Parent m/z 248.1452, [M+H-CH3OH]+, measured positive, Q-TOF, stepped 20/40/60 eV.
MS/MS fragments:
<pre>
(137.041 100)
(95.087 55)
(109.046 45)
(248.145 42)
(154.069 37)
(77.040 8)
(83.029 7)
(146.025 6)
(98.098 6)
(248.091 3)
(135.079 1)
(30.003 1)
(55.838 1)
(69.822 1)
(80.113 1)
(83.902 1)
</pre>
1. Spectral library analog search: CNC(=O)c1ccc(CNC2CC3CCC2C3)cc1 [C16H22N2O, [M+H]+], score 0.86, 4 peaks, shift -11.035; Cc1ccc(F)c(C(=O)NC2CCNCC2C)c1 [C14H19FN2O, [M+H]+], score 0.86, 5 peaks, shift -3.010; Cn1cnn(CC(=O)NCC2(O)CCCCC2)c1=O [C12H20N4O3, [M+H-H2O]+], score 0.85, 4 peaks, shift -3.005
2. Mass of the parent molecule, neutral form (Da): 279.1635
3. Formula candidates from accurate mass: C16H22FNO2 (+2.4 ppm), C11H23ClFN5 (+5.5 ppm), C19H21NO (+6.5 ppm), C9H19F2N7O (+8.0 ppm); 10 CHNOPSFCl formulas within 10 ppm
4. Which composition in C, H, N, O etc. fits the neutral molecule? C16H22FNO2
5. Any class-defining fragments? 109.046 = fluorobenzyl
6. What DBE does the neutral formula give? 6
7. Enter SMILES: COCC1CCC(NC(=O)c2cc(F)ccc2C)CC1
